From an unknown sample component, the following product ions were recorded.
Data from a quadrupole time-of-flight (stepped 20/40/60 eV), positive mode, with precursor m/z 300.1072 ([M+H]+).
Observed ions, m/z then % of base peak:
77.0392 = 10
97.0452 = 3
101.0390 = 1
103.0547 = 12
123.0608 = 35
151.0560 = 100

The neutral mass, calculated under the [M+H]+ assumption, is 300.1072 - 1.0073 = 299.0999 Da.
33 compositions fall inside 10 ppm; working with C14H18FNO3S (+2.6 ppm; RDBE 6).
With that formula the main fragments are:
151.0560 C9H8FO+, loss of C5H11NO2S
123.0608 C8H8F+, loss of C6H11NO3S
103.0547 C8H7+, loss of C6H12FNO3S
What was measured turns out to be Cc1cc(F)cc(C)c1C(=O)NCC1CCCS1(=O)=O, i.e. C14H18FNO3S.
